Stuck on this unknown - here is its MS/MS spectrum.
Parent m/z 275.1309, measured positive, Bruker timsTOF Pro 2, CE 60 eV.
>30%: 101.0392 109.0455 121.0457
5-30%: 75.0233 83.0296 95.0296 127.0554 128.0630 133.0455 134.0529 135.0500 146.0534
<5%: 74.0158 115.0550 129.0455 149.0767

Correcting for [M+H]+, the parent compound comes out at 275.1309 - 1.0073 = 274.1236 Da.
With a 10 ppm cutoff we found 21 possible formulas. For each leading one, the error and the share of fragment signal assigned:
C11H16F2N4O2 -1.9 ppm, 73%
C14H15FN4O +2.3 ppm, 98%
C7H12F2N10 +7.9 ppm, 98%
Coverage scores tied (C14H15FN4O, C7H12F2N10); formula set to C14H15FN4O (+2.3 ppm, RDBE 9).
Key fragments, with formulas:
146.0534 C10H7F+, loss of C4H9N4O
135.0500 C8H6FN+, loss of C6H10N3O
134.0529 C9H7F+, loss of C5H9N4O
133.0455 C9H6F+, loss of C5H10N4O
121.0457 C8H6F+, loss of C6H10N4O
109.0455 C7H6F+, loss of C7H10N4O; fluorobenzyl
95.0296 C6H4F+, loss of C8H12N4O
75.0233 C6H3+, loss of C8H13FN4O
Interpreted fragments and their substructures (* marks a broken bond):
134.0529 *C1(c2ccc(F)cc2)CC1
133.0455 *C1(c2ccc(F)cc2)CC1
95.0296 *c1ccc(F)cc1
75.0233 *c1ccc(*)cc1
With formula C14H15FN4O, the structure that explains the spectrum is O=C(Cn1ccnn1)NCC1(c2ccc(F)cc2)CC1.
